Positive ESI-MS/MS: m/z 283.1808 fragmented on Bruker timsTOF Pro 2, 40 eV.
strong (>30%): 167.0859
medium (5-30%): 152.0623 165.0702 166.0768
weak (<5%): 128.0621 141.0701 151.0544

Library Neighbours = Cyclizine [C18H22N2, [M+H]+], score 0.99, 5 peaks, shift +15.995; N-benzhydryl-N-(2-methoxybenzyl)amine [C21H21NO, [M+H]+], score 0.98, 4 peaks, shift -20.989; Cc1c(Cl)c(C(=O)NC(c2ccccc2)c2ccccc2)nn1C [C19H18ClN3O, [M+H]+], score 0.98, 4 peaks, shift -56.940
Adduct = [M+H]+
Candidate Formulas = C18H22N2O (+1.1 ppm), C16H27O2P (-4.8 ppm), C17H27ClO (-5.4 ppm); 15 CHNOPSFCl formulas within 10 ppm
Formula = C18H22N2O
Smiles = CC(C)NC(=O)CNCc1cccc(-c2ccccc2)c1
